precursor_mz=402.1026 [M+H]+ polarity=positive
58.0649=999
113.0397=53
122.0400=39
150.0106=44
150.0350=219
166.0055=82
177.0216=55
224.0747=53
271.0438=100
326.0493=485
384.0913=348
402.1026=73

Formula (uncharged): C20H17ClFN3O3
Write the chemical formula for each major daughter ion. 384.0913 C20H16ClFN3O2+, 326.0493 C17H10ClFN3O+, 271.0438 C15H9ClFN2+, 177.0216 C9H6ClN2+, 58.0649 C3H8N+
Connectivity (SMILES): CC(CO)NC(=O)c1cc(-c2ccc(Cl)cc2)nn(-c2cccc(F)c2)c1=O
Instrument: Orbitrap ID-X, MSn scans merged into one pseudo-MS2
Which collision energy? stepped or merged NCE 15/20/40/60
